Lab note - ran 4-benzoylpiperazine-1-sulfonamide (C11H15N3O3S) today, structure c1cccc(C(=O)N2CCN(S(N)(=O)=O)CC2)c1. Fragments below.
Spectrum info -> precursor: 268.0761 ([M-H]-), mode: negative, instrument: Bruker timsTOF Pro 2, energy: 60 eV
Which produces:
dominant: 77.9658 [NO2S-], 78.9733 [HNO2S-]
intermediate: 61.9709 [NOS-], 63.9629 [O2S-], 79.9809 [H2NO2S-]
